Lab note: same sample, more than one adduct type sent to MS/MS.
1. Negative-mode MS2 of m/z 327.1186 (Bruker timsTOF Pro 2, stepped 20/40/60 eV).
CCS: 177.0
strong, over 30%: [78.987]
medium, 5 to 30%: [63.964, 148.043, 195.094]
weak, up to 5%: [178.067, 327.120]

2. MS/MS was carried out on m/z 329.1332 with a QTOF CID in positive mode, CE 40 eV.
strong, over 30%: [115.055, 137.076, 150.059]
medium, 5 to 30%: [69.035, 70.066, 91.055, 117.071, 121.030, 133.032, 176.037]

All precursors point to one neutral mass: 328.1259 from 327.1186 as [M-H]-, 328.1259 from 329.1332 as [M+H]+.
Q: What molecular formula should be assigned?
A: C15H21FN2O3S
Q: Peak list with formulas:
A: from the [M-H]- precursor, 195.094 C10H12FN2O-; 78.987 CH3O2S-; 63.964 O2S-
Q: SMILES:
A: Cc1ccc(C(C)NC(=O)N2CCC(S(C)(=O)=O)C2)cc1F
